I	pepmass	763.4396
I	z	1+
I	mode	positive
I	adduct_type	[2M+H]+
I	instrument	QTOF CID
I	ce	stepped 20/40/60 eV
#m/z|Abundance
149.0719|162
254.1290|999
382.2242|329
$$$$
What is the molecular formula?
C21H27N5O2
Interpreted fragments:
382.2242 C21H28N5O2+, 254.1290 C15H16N3O+, 149.0719 C8H9N2O+
Sum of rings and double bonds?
11
Give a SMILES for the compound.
n1c(C(=O)Nc2ccc(CN3CCN(C(C)=O)CC3)cc2)cc(C2CC2)n1C
